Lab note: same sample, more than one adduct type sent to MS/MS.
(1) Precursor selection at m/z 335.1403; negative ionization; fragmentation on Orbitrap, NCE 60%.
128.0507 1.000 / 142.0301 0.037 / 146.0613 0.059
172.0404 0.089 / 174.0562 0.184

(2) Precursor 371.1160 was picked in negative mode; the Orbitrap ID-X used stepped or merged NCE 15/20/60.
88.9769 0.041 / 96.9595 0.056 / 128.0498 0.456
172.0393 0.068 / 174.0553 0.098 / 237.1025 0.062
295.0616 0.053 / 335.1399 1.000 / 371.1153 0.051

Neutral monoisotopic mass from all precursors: 336.1476 from 335.1403 as [M-H]-; 336.1466 from 371.1160 as [M+Cl]-.
formula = C20H20N2O3
fragments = from the [M-H]- precursor, 174.0562 C10H8NO2-, 172.0404 C10H6NO2-, 146.0613 C9H8NO-, 142.0301 C9H4NO-, 128.0507 C9H6N-
smiles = COC(=O)c1cn(CC(=O)Nc2cccc(C)c2C)c2ccccc12
